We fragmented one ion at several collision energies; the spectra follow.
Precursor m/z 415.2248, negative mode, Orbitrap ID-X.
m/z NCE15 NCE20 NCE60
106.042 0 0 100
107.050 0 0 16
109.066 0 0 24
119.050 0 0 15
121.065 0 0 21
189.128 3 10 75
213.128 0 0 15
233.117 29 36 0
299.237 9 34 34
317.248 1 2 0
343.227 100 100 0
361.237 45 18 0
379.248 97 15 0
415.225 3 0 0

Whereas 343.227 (C22H31O3-) is the most intense fragment under gentle conditions, 106.042 (C7H6O-) prevails under harsh ones.
Q: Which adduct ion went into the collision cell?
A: [M+Cl]-
Q: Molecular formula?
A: C22H36O5
Q: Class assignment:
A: Lipids and lipid-like molecules > Fatty Acyls > Fatty acids and conjugates
Q: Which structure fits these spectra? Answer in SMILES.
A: CCCCC(C)CC(O)C=CC1C(O)CC(=O)C1CCCCC=CC(=O)O
Q: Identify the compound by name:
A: Limaprost
